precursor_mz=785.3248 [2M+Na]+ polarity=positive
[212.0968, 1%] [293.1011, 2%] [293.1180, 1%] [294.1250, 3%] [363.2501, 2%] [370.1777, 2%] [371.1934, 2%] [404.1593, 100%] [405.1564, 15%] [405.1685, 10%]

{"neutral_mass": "381.1689", "formula": "C21H23N3O4", "smiles": "CC(=O)Nc1cccc(NC(=O)c2ccc(C(=O)N3CCOCC3)cc2)c1C", "name": "N-(3-acetamido-2-methylphenyl)-4-(morpholine-4-carbonyl)benzamide", "instrument": "Bruker timsTOF Pro 2", "collision_energy": "20/40/60 eV combined", "ccs": "283.9"}
